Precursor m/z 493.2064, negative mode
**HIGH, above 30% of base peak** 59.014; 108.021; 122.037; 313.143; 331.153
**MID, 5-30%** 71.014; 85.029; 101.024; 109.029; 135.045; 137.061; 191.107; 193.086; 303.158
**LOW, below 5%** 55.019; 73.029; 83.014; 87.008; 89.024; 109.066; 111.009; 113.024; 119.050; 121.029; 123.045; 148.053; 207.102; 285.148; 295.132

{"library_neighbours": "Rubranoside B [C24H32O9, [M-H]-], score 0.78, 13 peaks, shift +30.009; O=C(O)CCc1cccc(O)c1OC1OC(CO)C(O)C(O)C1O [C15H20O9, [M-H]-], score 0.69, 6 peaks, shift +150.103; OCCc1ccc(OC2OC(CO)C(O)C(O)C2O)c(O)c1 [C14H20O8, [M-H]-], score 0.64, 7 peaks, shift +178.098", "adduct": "[M-H]-", "neutral_mass": "494.2152", "formula": "C25H34O10", "fragments": "331.153 C19H23O5-; 313.143 C19H21O4-; 122.037 C7H6O2-; 108.021 C6H4O2-; 59.014 C2H3O2-", "neutral_losses": "C6H10O5 (an anhydrohexose) to 331.153, C6H12O6 (a hexose) to 313.143", "class": "Diarylheptanoids / Linear diarylheptanoids", "np_class": "Shikimates and Phenylpropanoids; Diarylheptanoids; Linear diarylheptanoids", "name": "Rubranoside A", "smiles": "OCC1OC(OC(CCCCc2ccc(O)c(O)c2)CCc2ccc(O)c(O)c2)C(O)C(O)C1O", "instrument": "Orbitrap ID-X", "collision_energy": "NCE 60%"}
